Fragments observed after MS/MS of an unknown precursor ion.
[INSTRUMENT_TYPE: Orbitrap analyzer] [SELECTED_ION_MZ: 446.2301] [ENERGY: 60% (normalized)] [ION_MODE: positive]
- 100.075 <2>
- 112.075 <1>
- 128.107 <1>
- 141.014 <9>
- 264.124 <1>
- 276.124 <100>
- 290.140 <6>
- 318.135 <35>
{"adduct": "[M+H]+", "formula": "C24H27N7O2", "smiles": "C(Cc1nnc2c3cc(-c4cc(C)ccc4C)nn3ccn12)C(=O)N1CCC(C(N)=O)CC1"}
